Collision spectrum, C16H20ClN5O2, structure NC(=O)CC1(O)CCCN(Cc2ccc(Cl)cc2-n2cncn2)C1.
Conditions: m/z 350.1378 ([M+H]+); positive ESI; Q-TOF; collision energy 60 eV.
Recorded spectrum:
96.0819 16
102.0474 5
103.0426 10
129.0514 6
130.0535 9
157.0641 100
165.0223 8
192.0329 16
CCS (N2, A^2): 178.6
